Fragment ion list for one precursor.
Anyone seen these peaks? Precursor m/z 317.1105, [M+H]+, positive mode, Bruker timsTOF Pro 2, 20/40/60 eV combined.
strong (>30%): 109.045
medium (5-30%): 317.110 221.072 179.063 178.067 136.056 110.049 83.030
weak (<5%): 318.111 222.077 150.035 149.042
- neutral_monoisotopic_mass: 316.1023
- Major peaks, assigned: 221.072 C11H10FN2O2+; 150.035 C8H5FNO+; 136.056 C8H7FN+
- what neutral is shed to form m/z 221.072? C6H5F
- Chemical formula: C17H14F2N2O2
- Name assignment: 6-(4-fluorophenyl)-3-[(2-fluorophenyl)methyl]-1,3-diazinane-2,4-dione
- Propose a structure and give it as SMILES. O=C1CC(c2ccc(F)cc2)NC(=O)N1Cc1ccccc1F
